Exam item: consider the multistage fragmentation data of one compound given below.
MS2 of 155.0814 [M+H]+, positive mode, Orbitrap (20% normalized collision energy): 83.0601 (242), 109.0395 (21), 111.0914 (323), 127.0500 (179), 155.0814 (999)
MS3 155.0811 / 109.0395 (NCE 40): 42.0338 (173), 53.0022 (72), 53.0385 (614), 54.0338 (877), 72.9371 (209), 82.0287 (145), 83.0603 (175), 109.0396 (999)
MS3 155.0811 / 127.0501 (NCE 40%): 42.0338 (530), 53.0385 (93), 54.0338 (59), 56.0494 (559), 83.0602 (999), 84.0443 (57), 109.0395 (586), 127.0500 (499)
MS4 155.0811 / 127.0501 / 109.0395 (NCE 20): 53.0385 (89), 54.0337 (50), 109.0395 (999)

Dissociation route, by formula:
C7H11N2O2+, minus C2H6O gives C5H5N2O+
C7H11N2O2+, minus C2H4 gives C5H7N2O2+, minus H2O gives C5H5N2O+
Which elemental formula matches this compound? C7H10N2O2
Deduced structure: CCn1cc(C(=O)O)c(C)n1
